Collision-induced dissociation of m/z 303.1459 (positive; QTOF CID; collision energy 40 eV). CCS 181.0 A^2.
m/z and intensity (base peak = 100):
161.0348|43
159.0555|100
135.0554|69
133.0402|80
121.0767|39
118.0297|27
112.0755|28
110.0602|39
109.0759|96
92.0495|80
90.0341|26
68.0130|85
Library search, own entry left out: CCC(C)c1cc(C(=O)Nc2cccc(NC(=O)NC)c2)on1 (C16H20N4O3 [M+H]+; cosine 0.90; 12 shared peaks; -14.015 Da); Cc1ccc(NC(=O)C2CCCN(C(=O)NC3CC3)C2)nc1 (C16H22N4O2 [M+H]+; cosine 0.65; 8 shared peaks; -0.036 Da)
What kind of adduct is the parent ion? [M+H]+
What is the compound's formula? C15H18N4O3
Formula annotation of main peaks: 161.0348 C8H5N2O2+; 159.0555 C9H7N2O+; 135.0554 C7H7N2O+; 133.0402 C7H5N2O+; 110.0602 C6H8NO+; 109.0759 C6H9N2+; 92.0495 C6H6N+; 68.0130 C3H2NO+
Product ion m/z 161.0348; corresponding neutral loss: C7H14N2O
Groups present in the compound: amide, urea, benzene ring
Putative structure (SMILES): CNC(=O)Nc1cccc(NC(=O)c2cc(C(C)C)no2)c1
